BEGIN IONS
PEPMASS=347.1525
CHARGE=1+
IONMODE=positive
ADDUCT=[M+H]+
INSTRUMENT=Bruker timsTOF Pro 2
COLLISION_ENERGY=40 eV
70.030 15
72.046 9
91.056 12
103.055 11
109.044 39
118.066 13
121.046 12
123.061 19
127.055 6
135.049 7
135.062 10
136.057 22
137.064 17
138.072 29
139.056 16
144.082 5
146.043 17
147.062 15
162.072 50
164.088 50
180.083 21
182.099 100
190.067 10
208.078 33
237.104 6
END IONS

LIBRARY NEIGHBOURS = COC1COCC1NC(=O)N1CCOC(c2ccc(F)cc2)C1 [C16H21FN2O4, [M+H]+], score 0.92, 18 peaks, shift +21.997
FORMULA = C17H19FN4O3
FRAGMENTS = 208.078 C11H11FNO2+, 182.099 C10H13FNO+, 180.083 C10H11FNO+, 164.088 C10H11FN+, 162.072 C10H9FN+, 138.072 C8H9FN+, 136.057 C8H7FN+, 109.044 C7H6F+
DIAGNOSTIC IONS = 109.044 = fluorobenzyl
SMILES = C1(c2noc(CNC(=O)N3CCOC(c4ccccc4F)C3)n2)CC1
NAME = N-[(3-cyclopropyl-1,2,4-oxadiazol-5-yl)methyl]-2-(2-fluorophenyl)morpholine-4-carboxamide
